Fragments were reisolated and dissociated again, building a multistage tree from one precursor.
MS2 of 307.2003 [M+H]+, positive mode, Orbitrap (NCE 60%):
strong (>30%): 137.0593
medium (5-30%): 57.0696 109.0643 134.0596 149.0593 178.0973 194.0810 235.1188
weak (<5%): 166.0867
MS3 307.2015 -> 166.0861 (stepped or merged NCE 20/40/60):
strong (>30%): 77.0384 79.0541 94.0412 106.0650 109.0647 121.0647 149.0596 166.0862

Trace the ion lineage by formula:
C17H27N2O3+ -(C8H15NO)-> C9H12NO2+
FORMULA	C17H26N2O3
SMILES	COc1cccc(CNC2CC2)c1OCC(=O)NC(C)(C)C
NAME	N-tert-butyl-2-{2-[(cyclopropylamino)methyl]-6-methoxyphenoxy}acetamide
